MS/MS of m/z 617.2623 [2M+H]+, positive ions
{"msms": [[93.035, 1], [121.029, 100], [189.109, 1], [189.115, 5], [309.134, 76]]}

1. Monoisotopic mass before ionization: 308.1273
2. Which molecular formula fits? C17H16N4O2
3. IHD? 12
4. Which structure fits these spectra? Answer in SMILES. N#Cc1ccc(N2CCN(C(=O)c3ccc(O)cc3)CC2)cn1
5. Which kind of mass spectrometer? Bruker timsTOF Pro 2
6. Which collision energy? stepped 20/40/60 eV
7. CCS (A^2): 230.4
